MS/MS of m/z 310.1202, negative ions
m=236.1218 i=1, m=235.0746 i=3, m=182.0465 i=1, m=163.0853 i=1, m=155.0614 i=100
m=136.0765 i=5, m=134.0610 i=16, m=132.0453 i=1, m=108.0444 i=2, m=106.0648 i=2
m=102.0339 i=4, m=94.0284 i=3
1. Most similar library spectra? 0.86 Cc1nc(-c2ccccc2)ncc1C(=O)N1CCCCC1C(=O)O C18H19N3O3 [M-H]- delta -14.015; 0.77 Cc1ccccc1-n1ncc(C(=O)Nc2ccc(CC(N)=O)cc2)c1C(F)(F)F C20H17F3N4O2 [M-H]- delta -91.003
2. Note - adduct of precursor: [M-H]-
3. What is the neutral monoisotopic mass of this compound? 311.1270
4. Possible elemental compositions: C12H20F3N3OS (-1.4 ppm), C17H17N3O3 (+1.6 ppm), C8H22N7O2PS (-6.0 ppm); 36 CHNOPSFCl formulas within 10 ppm
5. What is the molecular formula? C17H17N3O3
6. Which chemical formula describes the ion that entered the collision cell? C17H16N3O3-
7. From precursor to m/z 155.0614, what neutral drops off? C7H9NO3
8. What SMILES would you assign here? C(=O)(O)C1CCCCN1C(=O)c1cnc(-c2ccccc2)nc1
9. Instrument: Bruker timsTOF Pro 2
10. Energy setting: 60 eV
11. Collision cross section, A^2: 179.4
